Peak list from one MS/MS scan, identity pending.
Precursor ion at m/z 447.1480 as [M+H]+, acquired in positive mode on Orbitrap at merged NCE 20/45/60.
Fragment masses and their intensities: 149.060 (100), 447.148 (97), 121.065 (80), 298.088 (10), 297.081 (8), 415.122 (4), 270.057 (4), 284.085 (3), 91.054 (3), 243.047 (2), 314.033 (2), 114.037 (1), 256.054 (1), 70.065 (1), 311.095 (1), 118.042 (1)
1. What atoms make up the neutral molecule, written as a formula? C24H22N4O3S
2. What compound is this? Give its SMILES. COC(=O)c1ccc(Cn2nc(-c3ccccc3)c3sc(N4CCCC4)nc3c2=O)cc1
